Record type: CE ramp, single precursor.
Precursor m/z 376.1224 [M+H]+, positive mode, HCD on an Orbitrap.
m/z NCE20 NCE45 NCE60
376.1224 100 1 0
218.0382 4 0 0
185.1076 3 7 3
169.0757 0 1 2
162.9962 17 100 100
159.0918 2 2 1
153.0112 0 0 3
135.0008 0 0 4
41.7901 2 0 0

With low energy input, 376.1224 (C20H18N5OS+) is the prominent product ion; with high energy input, 162.9962 (C7H3N2OS+) is.
{"fragments": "162.9962 C7H3N2OS+", "formula": "C20H17N5OS", "smiles": "O=C(c1ccc2nsnc2c1)N1CC(n2c(C3CC3)nc3ccccc32)C1"}
